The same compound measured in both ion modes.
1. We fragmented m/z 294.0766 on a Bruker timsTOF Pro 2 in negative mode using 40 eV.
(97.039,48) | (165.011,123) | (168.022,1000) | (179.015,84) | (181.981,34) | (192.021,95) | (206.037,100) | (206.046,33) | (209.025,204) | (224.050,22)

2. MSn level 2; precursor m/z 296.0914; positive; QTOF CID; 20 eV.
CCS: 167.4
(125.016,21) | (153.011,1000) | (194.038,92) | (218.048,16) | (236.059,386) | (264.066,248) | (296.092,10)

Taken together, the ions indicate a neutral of 295.0839 from 294.0766 as [M-H]-, 295.0841 from 296.0914 as [M+H]+.
1. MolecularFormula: C12H14ClN5O2
2. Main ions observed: from the [M+H]+ precursor, 264.066 C11H11ClN5O+; 194.038 C10H9ClNO+; 153.011 C8H6ClO+
3. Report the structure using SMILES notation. COCC(NC(=O)c1ccc(C)c(Cl)c1)c1nnn[nH]1
4. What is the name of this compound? 3-chloro-N-[2-methoxy-1-(1H-1,2,3,4-tetrazol-5-yl)ethyl]-4-methylbenzamide
